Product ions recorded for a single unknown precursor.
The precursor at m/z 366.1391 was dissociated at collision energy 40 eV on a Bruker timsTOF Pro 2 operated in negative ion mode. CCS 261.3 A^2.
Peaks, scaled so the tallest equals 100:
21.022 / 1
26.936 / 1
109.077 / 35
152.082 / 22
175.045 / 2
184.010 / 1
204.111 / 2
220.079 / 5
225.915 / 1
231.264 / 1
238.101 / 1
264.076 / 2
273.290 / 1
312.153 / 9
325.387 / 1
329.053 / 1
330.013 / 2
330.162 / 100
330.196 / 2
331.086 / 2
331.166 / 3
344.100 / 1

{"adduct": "[M+Cl]-", "precursor_ion": "C18H22ClFN3O2-", "neutral_losses": "ClH (hydrogen chloride) to 330.162", "formula": "C18H22FN3O2", "rdbe": "9", "smiles": "CC(C)c1cc(C(=O)NC2(c3cccc(F)c3)CCOCC2)n[nH]1"}
